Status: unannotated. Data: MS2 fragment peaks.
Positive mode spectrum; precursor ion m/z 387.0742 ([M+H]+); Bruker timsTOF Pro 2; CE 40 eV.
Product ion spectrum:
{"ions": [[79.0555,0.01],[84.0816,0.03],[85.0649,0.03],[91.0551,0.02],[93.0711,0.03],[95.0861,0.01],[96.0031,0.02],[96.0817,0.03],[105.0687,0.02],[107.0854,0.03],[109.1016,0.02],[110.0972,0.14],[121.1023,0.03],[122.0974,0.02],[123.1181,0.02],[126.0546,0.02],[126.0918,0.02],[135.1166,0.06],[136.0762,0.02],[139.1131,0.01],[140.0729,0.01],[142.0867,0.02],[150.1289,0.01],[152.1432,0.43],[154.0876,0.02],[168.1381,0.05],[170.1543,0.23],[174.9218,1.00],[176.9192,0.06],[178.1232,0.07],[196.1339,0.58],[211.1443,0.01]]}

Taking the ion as [M+H]+, the neutral mass is 387.0742 - 1.0073 = 386.0669 Da.
Elemental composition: C16H23BrN2O2S, +1.5 ppm, RDBE 6.
Assign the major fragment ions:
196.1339 C11H18NO2+, loss of C5H6BrNS
178.1232 C11H16NO+, loss of C5H8BrNOS
174.9218 C5H4BrS+, loss of C11H20N2O2
170.1543 C10H20NO+, loss of C6H4BrNOS
168.1381 C10H18NO+, loss of C6H6BrNOS
152.1432 C10H18N+, loss of C6H6BrNO2S
135.1166 C10H15+, loss of C6H9BrN2O2S
121.1023 C9H13+, loss of C7H11BrN2O2S
110.0972 C7H12N+, loss of C9H12BrNO2S
Formula C16H23BrN2O2S - structure O=C(NCc1ccc(Br)s1)N1CCC(C2CCCCO2)CC1.
